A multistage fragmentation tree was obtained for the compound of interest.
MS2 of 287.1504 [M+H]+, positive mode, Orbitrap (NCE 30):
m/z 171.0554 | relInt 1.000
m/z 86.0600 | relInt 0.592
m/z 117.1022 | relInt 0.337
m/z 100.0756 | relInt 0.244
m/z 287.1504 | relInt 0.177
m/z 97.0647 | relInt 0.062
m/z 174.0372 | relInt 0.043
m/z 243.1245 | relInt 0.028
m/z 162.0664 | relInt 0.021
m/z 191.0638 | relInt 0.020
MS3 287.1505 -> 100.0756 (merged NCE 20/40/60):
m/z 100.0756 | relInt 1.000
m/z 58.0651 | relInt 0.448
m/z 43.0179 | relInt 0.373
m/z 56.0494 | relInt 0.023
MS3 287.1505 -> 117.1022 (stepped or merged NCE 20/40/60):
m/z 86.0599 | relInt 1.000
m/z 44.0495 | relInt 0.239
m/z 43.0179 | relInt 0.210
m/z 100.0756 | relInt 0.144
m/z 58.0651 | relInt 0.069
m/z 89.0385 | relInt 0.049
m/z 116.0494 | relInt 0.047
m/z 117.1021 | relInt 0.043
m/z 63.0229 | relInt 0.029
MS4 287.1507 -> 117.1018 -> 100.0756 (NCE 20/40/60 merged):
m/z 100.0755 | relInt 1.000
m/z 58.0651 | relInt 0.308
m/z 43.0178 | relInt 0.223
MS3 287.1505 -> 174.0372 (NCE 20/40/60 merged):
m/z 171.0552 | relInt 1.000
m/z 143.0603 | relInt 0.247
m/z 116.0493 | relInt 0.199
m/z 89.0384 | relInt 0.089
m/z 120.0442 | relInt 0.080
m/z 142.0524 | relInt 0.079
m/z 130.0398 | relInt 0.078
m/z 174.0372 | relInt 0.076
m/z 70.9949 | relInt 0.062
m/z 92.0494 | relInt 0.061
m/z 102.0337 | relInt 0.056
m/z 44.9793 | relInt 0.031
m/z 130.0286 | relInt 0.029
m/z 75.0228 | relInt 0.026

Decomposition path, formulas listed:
C15H19N4O2+ -(C10H9N3O)-> C5H10NO+
C15H19N4O2+ -(C10H6N2O)-> C5H13N2O+ -(H3N)-> C5H10NO+
Question: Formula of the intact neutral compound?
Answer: C15H18N4O2
Question: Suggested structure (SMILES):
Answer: c1(C(=O)N(C)CCNC(C)=O)ccccc1-c1ncc[nH]1
